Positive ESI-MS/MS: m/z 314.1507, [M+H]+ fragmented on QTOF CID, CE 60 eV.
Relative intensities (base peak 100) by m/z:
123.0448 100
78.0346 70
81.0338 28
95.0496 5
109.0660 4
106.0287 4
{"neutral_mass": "313.1426", "precursor_ion": "C17H20N3O3+", "fragments": "123.0448 C7H7O2+, 106.0287 C6H4NO+, 95.0496 C6H7O+, 81.0338 C5H5O+, 78.0346 C5H4N+", "formula": "C17H19N3O3", "rdbe": "10", "groups": "amide; pyridine; pyrrolidine; furan", "smiles": "Cc1cc(C(=O)NC2CCN(C(=O)c3ccccn3)C2)c(C)o1"}
